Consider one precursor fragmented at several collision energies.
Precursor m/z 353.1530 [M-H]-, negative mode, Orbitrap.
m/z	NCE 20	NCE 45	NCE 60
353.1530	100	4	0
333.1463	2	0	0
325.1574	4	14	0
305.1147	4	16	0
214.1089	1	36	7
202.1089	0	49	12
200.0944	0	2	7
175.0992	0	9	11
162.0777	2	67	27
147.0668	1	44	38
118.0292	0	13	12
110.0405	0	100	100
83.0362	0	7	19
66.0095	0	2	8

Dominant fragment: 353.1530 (C18H18FN6O-) at low energy, 110.0405 (C6H5FN-) at high energy.
formula: C18H19FN6O
smiles: CCc1cc(NC2CCCN(c3ccccc3F)C2=O)n2ncnc2n1
